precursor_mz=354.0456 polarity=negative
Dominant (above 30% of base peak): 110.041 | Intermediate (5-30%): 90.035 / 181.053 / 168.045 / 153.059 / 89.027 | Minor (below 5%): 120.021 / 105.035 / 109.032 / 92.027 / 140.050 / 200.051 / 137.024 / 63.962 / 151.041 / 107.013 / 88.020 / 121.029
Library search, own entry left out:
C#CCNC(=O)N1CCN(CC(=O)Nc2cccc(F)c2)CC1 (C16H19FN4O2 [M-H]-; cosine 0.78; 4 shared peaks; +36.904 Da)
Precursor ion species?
[M-H]-
Molecular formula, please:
C15H14FNO6S
SMILES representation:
COc1cc(S(=O)(=O)Nc2ccccc2F)cc(C(=O)O)c1OC
Molecule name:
5-[(2-fluorophenyl)sulfamoyl]-2,3-dimethoxybenzoic acid
Instrument:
Bruker timsTOF Pro 2
Energy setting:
60 eV
CCS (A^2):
176.0
